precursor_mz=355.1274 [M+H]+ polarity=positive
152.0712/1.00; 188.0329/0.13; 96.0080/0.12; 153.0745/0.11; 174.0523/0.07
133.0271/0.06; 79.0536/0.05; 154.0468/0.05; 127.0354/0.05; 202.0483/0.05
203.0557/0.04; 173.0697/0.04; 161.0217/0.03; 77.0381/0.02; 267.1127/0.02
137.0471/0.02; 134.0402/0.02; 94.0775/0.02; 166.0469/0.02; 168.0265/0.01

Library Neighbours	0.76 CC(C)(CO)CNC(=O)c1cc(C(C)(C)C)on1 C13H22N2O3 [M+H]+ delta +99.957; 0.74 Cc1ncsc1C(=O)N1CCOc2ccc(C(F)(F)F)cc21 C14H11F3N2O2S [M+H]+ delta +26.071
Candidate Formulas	C12H20F6N2OS (+0.2 ppm), C17H17F3N2O3 (+2.8 ppm), C10H22F3N2O6P (+9.5 ppm); 93 CHNOPSFCl formulas within 10 ppm
Formula	C17H17F3N2O3
Fragments	188.0329 C8H5F3NO+, 174.0523 C8H7F3N+, 152.0712 C8H10NO2+, 133.0271 C6H4F3+, 96.0080 C4H2NO2+
Smiles	CC(C)(C)c1cc(C(=O)N2CCOc3ccc(C(F)(F)F)cc32)no1
Instrument	Bruker timsTOF Pro 2
Collision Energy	60 eV
Ccs	175.1
